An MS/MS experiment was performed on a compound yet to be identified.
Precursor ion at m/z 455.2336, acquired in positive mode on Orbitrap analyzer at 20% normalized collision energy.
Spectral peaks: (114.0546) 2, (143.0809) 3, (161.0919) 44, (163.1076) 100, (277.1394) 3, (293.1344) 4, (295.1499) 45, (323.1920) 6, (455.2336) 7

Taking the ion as [M+H]+, the neutral mass is 455.2336 - 1.0073 = 454.2263 Da.
The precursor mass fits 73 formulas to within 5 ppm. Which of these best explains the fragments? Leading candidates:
C16H29F3N8O4 -0.1 ppm, 100%
C26H31FN2O4 -1.0 ppm, 100%
C14H34N10O3S2 +1.4 ppm, 100%
C19H28F2N8O3 +2.4 ppm, 100%
C17H34N4O10 -2.6 ppm, 100%
Tied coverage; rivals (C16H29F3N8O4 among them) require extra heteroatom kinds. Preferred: C17H34N4O10, -2.6 ppm, RDBE 3.
Fragment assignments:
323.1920 C12H27N4O6+, loss of an anhydropentose (C5H8O4)
295.1499 C11H23N2O7+, loss of C6H12N2O3
293.1344 C11H21N2O7+, loss of C6H14N2O3
163.1076 C6H15N2O3+, loss of C11H20N2O7
161.0919 C6H13N2O3+, loss of C11H22N2O7
Compound: ribostamycin. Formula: C17H34N4O10. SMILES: NCC1OC(OC2C(N)CC(N)C(O)C2OC2OC(CO)C(O)C2O)C(N)C(O)C1O.
Compound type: Organooxygen compounds / Carbohydrates and carbohydrate conjugates
